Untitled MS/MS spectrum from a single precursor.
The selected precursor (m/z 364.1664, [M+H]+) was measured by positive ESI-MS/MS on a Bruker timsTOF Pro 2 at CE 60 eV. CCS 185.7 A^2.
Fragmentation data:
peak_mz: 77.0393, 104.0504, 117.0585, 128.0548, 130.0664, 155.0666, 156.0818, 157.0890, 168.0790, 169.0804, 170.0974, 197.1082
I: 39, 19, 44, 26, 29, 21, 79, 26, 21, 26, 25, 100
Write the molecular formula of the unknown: C21H21N3O3. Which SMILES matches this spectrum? C1CCc2c(COc3c(OC)cccc3C(N)=O)nn(-c3ccccc3)c21. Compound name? 3-methoxy-2-({1-phenyl-1H,4H,5H,6H-cyclopenta[c]pyrazol-3-yl}methoxy)benzamide.
